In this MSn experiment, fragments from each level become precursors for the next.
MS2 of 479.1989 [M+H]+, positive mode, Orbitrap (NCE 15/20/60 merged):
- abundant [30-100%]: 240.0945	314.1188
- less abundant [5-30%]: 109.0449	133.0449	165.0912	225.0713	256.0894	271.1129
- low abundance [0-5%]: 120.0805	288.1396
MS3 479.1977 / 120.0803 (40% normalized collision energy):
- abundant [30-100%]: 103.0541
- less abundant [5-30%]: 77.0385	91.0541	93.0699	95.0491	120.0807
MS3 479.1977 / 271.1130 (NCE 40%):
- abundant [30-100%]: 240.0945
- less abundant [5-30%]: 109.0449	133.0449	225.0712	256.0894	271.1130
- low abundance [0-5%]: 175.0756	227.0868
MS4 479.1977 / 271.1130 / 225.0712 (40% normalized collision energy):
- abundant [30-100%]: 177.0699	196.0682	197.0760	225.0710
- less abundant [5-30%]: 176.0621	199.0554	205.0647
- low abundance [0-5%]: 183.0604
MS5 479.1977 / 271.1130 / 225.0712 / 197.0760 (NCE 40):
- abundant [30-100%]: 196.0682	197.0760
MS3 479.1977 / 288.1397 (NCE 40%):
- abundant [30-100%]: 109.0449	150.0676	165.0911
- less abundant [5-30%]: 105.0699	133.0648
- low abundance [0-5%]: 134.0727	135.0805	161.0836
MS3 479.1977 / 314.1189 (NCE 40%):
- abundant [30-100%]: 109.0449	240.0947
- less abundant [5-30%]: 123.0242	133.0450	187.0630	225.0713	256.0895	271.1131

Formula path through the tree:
C27H28FN2O5+, minus C19H18FNO5 gives C8H10N+
C27H28FN2O5+, minus C10H12N2O3 gives C17H16FO2+, minus C2H6O gives C15H10FO+, minus CO gives C14H10F+
C27H28FN2O5+, minus C10H9NO3 gives C17H19FNO2+
C27H28FN2O5+, minus C9H11NO2 gives C18H17FNO3+
FORMULA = C27H27FN2O5
SMILES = COc1cc2c(cc1OC)C(c1ccc(F)cc1)N(C(=O)NC(Cc1ccccc1)C(=O)O)CC2
